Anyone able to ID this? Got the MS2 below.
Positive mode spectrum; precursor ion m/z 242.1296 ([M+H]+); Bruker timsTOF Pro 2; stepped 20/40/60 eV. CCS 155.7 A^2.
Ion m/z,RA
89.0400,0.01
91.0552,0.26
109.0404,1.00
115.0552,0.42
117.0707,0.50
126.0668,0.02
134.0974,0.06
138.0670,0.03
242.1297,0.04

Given [M+H]+, one obtains M = 242.1296 - 1.0073 = 241.1223 Da.
Searched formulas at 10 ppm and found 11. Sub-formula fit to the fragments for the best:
C11H16FN3O2 -1.4 ppm, 82%
C6H17ClFN7 +2.2 ppm, 24%
C14H15N3O +3.4 ppm, 99%
C12H20NO2P -3.5 ppm, 36%
C7H12FN9 +9.8 ppm, 54%
C14H15N3O accounts for the largest share of fragment intensity and is selected (+3.4 ppm, RDBE 9).
Formulas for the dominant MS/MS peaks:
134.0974 C9H12N+, loss of C5H4N2O
117.0707 C9H9+, loss of C5H7N3O
115.0552 C9H7+, loss of C5H9N3O
109.0404 C5H5N2O+, loss of C9H11N
91.0552 C7H7+, loss of C7H9N3O; benzyl/tropylium
Taken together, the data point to N-({bicyclo[4.2.0]octa-1,3,5-trien-7-yl}methyl)-3-methyl-1H-pyrazole-5-carboxamide (C14H15N3O; Cc1cc(C(=O)NCC2Cc3ccccc32)[nH]n1).
